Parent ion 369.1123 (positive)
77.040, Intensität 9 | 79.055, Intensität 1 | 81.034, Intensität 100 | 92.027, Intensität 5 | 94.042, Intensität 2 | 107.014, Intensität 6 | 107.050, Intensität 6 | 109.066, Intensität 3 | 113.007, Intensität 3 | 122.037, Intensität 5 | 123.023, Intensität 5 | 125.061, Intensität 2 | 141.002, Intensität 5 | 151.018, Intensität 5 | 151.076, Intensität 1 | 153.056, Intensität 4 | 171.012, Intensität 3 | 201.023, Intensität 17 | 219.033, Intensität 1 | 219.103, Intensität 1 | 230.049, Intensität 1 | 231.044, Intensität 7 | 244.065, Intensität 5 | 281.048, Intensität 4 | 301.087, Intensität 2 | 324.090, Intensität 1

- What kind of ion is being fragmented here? [M+H]+
- Neutral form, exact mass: 368.1042
- Formula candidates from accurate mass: C10H19F3N2O9 (+2.1 ppm), C12H16F4N6OS (+2.1 ppm), C16H20N2O6S (+2.2 ppm), C14H18Cl2N8 (+5.1 ppm), C12H14ClFN10O (+7.0 ppm); 135 CHNOPSFCl formulas within 10 ppm
- Determine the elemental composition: C16H20N2O6S
- Tentative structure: COc1cccc(OC)c1S(=O)(=O)N(C)CC(=O)NCc1ccco1
- Which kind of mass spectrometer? Bruker timsTOF Pro 2
- Collision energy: 20/40/60 eV combined
- CCS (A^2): 182.3
